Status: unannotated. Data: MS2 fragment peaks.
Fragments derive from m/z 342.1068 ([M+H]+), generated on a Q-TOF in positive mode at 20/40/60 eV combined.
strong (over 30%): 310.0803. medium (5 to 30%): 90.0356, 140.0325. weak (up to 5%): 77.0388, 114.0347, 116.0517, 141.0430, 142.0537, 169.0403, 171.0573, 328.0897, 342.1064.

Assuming [M+H]+, what neutral mass results? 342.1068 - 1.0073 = 341.0995 Da.
formula_candidates=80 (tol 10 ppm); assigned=C15H14F3N3O3; error=+2.3 ppm; rdbe=9
Fragment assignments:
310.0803 C14H11F3N3O2+, loss of methanol (CH4O)
141.0430 C9H5N2+, loss of C6H10F3NO3
140.0325 C4H5F3NO+, loss of C11H10N2O2
77.0388 C6H5+, loss of C9H10F3N3O3; phenyl
In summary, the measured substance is COC(=O)c1cc(C(=O)N(C)CC(F)(F)F)n(-c2ccccc2)n1, of composition C15H14F3N3O3.
